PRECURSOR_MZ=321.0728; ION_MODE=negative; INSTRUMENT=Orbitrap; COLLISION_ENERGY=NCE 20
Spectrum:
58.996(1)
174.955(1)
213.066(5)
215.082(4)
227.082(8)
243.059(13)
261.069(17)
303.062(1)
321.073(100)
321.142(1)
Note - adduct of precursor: [M-H]-
State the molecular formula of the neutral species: C15H18N2O2S2
SMILES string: OC1(CNC(=O)c2cc3ccccc3[nH]2)CSCCSC1
